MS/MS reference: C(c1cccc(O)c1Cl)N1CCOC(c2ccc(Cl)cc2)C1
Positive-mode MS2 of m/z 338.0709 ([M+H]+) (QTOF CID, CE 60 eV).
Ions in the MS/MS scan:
pk 141.0102 100 = C7H6ClO+
pk 130.0656 4 = C9H8N+
pk 113.0152 6 = C6H6Cl+
pk 105.0335 34 = C7H5O+
pk 103.0542 3 = C8H7+
pk 77.0385 78 = C6H5+
Ion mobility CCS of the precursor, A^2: 178.7
